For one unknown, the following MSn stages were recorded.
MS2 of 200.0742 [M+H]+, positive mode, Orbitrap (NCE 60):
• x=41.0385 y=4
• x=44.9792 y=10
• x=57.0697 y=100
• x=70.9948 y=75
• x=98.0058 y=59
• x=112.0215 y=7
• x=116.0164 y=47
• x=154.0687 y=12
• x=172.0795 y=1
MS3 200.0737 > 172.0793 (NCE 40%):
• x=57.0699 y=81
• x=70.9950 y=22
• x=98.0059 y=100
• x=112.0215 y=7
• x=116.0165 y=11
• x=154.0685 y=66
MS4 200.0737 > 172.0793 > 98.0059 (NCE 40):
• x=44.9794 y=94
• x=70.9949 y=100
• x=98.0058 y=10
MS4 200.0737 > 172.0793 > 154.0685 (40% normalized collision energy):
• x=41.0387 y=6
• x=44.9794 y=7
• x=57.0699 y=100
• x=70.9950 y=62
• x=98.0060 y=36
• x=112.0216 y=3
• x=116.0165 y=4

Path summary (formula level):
C9H14NO2S+ -(CO)-> C8H14NOS+ -(C4H10O)-> C4H4NS+
C9H14NO2S+ -(CO)-> C8H14NOS+ -(H2O)-> C8H12NS+
formula	C9H13NO2S
smiles	CC(C)(C)c1nc(CC(=O)O)cs1
